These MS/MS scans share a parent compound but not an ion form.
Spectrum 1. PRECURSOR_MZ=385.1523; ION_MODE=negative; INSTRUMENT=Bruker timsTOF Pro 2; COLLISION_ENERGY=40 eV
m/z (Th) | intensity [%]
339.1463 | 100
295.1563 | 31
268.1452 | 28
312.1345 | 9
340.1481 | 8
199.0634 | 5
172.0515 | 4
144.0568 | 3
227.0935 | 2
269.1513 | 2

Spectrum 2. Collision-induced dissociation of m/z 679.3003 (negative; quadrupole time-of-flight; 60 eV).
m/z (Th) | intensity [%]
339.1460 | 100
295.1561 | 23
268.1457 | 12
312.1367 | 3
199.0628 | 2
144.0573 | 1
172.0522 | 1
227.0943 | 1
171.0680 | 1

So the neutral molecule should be 340.1541 from 385.1523 as [M+HCOO]-; 340.1538 from 679.3003 as [2M-H]-.
Formula: C18H20N4O3
Fragments: from the [M+HCOO]- precursor, 339.1463 C18H19N4O3-, 312.1345 C17H18N3O3-, 295.1563 C17H19N4O-, 199.0634 C10H7N4O-, 144.0568 C8H6N3-
Smiles: O=C(O)C12CCC(C(=O)NCc3cccc(-n4cncn4)c3)(CC1)C2
